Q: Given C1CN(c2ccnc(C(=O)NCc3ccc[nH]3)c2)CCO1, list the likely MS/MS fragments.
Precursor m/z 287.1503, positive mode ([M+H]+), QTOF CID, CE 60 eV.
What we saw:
77.039 8
78.033 7 C5H4N+
79.042 8 C5H5N+
79.056 6
80.050 100 C5H6N+
91.031 7 C5H3N2+
92.049 38
93.045 22 C5H5N2+
106.052 8 C6H6N2+
106.066 12
107.063 7 C6H7N2+
118.049 7
119.062 18 C7H7N2+
133.078 8 C8H9N2+
135.053 10
135.093 9 C8H11N2+
136.077 8
137.070 10 C7H9N2O+
137.081 6
163.087 93 C9H11N2O+
Ion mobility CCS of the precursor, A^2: 172.2
